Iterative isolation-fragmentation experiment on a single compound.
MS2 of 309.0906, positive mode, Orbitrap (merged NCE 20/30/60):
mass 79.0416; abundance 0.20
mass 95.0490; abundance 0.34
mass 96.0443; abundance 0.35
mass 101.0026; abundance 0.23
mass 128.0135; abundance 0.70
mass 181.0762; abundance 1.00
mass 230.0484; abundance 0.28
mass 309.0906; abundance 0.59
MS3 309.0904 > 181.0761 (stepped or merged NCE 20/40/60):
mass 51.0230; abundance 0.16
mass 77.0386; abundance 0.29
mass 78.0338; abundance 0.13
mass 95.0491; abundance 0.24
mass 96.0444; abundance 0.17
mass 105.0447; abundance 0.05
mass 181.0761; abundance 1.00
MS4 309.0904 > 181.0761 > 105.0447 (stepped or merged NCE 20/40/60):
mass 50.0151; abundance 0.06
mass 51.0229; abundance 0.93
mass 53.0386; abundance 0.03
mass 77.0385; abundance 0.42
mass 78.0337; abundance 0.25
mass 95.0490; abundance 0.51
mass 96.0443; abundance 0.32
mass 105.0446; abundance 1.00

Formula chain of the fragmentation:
C17H14ClN4+ -(C5H5ClN2)-> C12H9N2+ -(C6H4)-> C6H5N2+
1. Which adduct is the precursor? [M+H]+
2. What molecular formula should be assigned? C17H13ClN4
3. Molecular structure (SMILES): Clc1ccc(NN=C(c2ccccc2)c2ccccn2)nc1
4. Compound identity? JIB 04
